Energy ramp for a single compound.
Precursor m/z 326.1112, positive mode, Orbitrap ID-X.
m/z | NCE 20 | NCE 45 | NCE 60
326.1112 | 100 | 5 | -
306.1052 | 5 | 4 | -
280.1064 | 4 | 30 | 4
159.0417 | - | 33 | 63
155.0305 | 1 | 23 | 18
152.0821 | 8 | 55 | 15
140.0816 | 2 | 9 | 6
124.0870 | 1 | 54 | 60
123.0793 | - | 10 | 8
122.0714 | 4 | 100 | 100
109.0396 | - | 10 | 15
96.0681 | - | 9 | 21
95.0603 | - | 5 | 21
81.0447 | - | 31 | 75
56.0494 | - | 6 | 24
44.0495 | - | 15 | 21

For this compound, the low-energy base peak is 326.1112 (C15H15F3N3O2+) and the high-energy base peak is 122.0714 (C6H8N3+).
{"adduct": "[M+H]+", "fragments": "280.1064 C14H13F3N3+; 159.0417 C8H6F3+; 155.0305 C8H5F2O+; 152.0821 C7H10N3O+; 124.0870 C6H10N3+; 123.0793 C6H9N3+; 122.0714 C6H8N3+; 96.0681 C5H8N2+", "formula": "C15H14F3N3O2", "smiles": "O=C(C(O)c1cccc(C(F)(F)F)c1)N1CCn2ccnc2C1"}
